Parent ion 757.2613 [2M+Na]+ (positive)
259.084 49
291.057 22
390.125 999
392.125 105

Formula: C20H21N3O2S
Fragments: 390.125 C20H21N3NaO2S+, 259.084 C15H12N2NaO+
Smiles: Cc1ccc(-n2c(SC(C)C(=O)N(C)C)nc3ccccc3c2=O)cc1
Instrument: Bruker timsTOF Pro 2
Collision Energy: stepped 20/40/60 eV
Ccs: 264.4
